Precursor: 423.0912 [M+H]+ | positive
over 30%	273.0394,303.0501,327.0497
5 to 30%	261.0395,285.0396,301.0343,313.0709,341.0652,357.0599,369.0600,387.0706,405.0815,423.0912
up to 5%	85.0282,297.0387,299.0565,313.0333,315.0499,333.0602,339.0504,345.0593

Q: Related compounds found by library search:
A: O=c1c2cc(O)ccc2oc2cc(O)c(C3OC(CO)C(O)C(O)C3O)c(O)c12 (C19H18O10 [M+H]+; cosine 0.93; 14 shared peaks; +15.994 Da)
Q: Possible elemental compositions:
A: C18H13F3N4O5 (+0.3 ppm), C19H18O11 (-2.3 ppm), C14H15N8O6P (-3.1 ppm); 140 CHNOPSFCl formulas within 5 ppm
Q: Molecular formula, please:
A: C19H18O11
Q: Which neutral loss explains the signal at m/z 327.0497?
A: C2H8O4
Q: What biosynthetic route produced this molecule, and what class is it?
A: Shikimates and Phenylpropanoids / Xanthones
Q: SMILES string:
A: O=c1c2cc(O)c(O)cc2oc2c(C3OC(CO)C(O)C(O)C3O)c(O)cc(O)c12
Q: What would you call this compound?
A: Isomangiferin
Q: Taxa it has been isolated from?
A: Iris domestica, Mangifera indica, Hypericum sikokumontanum and 51 more
Q: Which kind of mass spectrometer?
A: Orbitrap ID-X
Q: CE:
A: NCE 30%
